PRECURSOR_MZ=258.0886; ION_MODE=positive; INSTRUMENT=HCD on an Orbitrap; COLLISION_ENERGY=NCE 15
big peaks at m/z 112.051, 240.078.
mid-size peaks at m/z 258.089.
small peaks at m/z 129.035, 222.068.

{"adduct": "[M+H]+", "candidate_formulas": "C10H12FN3O4 (+0.5 ppm), C7H17Cl2N5O (+1.2 ppm), C12H16ClNO3 (-2.1 ppm), C11H8FN7 (-4.7 ppm); 10 CHNOPSFCl formulas within 5 ppm", "formula": "C10H12FN3O4", "class": "Nucleosides, nucleotides, and analogues > Nucleoside and nucleotide analogues > Cyclopentyl nucleosides", "smiles": "Nc1ccn(C2C(F)=C(CO)C(O)C2O)c(=O)n1"}
